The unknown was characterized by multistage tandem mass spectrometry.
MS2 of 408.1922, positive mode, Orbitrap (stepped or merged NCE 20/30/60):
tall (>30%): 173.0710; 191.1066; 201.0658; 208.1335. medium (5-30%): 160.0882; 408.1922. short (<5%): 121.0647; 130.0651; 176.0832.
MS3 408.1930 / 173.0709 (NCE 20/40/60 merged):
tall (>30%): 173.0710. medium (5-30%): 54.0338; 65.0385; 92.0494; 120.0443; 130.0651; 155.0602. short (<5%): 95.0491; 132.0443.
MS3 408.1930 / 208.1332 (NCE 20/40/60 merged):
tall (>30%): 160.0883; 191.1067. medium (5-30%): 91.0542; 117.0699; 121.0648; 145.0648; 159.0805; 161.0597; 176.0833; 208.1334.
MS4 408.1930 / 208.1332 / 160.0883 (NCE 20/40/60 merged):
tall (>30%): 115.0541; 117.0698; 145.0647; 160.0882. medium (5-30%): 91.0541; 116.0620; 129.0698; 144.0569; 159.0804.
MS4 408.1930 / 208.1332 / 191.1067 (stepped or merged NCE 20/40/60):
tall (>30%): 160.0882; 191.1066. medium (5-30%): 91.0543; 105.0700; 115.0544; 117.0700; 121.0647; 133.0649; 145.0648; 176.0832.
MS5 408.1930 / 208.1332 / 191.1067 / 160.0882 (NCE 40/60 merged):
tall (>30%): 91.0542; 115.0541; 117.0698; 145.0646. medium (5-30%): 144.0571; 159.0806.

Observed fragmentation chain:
C23H26N3O4+, minus C13H17NO3 gives C10H9N2O+
C23H26N3O4+, minus C11H8N2O2 gives C12H18NO2+, minus CH6NO gives C11H12O+
C23H26N3O4+, minus C11H8N2O2 gives C12H18NO2+, minus H3N gives C12H15O2+, minus CH3O gives C11H12O+
State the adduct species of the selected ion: [M+H]+
What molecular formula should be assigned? C23H25N3O4
SMILES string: COc1ccc(C2CCCN2C(=O)CCc2nc(=O)c3ccccc3[nH]2)cc1OC
Which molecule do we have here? 2-{3-[2-(3,4-dimethoxyphenyl)pyrrolidin-1-yl]-3-oxopropyl}-3,4-dihydroquinazolin-4-one
